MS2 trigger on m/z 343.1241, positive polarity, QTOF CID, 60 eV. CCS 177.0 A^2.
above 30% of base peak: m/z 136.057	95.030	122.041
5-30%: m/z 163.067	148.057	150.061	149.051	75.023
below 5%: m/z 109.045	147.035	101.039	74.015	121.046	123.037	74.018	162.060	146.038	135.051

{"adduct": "[M+H]+", "formula": "C14H19FN4O3S", "smiles": "CCC(CS(=O)(=O)Nc1nnn(-c2ccc(F)cc2)c1C)OC"}
